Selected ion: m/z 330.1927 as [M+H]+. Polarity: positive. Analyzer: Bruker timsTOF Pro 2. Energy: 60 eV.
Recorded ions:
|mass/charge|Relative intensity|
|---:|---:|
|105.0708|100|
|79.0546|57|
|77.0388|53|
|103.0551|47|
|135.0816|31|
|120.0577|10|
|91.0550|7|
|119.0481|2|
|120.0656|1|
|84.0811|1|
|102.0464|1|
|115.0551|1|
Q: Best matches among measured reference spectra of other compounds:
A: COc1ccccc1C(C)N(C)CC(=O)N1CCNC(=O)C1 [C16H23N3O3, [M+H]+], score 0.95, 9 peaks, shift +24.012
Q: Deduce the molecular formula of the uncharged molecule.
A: C17H23N5O2
Q: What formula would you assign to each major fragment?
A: 135.0816 C9H11O+; 105.0708 C8H9+; 103.0551 C8H7+; 91.0550 C7H7+; 79.0546 C6H7+; 77.0388 C6H5+
Q: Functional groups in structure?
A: amide, methoxy, secondary amine, benzene ring, piperidine
Q: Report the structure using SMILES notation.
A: COc1ccccc1C(C)NC(=O)c1cn(C2CCNCC2)nn1
Q: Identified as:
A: N-[1-(2-methoxyphenyl)ethyl]-1-(piperidin-4-yl)-1H-1,2,3-triazole-4-carboxamide
